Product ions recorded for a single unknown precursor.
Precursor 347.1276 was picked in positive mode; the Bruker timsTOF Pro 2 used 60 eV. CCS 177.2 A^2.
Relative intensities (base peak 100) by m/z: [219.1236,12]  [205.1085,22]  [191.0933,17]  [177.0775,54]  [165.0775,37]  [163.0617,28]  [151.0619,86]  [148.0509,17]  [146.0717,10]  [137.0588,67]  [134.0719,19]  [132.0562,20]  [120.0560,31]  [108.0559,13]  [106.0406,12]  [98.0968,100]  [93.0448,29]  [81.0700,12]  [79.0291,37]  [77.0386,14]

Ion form [M+H]+; neutral M computed as 347.1276 - 1.0073 = 346.1203.
Of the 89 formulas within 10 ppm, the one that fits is C17H19ClN4O2 (+1.9 ppm, RDBE 10).
Formulas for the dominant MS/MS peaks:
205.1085 C10H13N4O+, loss of C7H7ClO
177.0775 C8H9N4O+, loss of C9H11ClO
165.0775 C7H9N4O+, loss of C10H11ClO
163.0617 C7H7N4O+, loss of C10H13ClO
151.0619 C6H7N4O+, loss of C11H13ClO
132.0562 C7H6N3+, loss of C10H14ClNO2
120.0560 C6H6N3+, loss of C11H14ClNO2
98.0968 C6H12N+, loss of C11H8ClN3O2
79.0291 C4H3N2+, loss of C13H17ClN2O2
Putative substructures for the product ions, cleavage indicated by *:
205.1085 *C1CCCN(c2ccc(C(N)=O)nn2)C1
98.0968 *CC1CCCN(*)C1
79.0291 *c1ccc(*)nn1
Final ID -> NC(=O)c1ccc(N2CCCC(COc3ccccc3Cl)C2)nn1 | C17H19ClN4O2
Stereoisomers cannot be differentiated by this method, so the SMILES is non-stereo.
